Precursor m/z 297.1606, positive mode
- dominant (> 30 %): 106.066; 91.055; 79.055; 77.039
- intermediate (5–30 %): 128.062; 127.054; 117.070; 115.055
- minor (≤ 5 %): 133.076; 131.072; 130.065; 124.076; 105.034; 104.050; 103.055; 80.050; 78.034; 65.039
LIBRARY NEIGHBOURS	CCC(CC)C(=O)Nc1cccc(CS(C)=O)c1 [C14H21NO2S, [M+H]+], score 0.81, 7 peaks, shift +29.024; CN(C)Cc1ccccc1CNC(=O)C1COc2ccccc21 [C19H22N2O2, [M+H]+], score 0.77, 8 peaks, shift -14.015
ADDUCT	[M+H]+
CANDIDATE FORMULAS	C16H25O3P (-2.7 ppm), C18H20N2O2 (+2.9 ppm), C15H24ClF3 (+4.9 ppm), C10H24N4O4S (+5.1 ppm), C15H24N2O2S (-8.5 ppm); 23 CHNOPSFCl formulas within 10 ppm
FORMULA	C18H20N2O2
FRAGMENTS	106.066 C7H8N+; 91.055 C7H7+; 77.039 C6H5+
GROUPS	amide, benzene ring, pyridine
SMILES	Cc1cnc(C(=O)NC2CCOC2c2ccccc2)cc1C
NAME	rac-4,5-dimethyl-N-[(2R,3S)-2-phenyloxolan-3-yl]pyridine-2-carboxamide
INSTRUMENT	Bruker timsTOF Pro 2
COLLISION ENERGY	60 eV
CCS	178.0
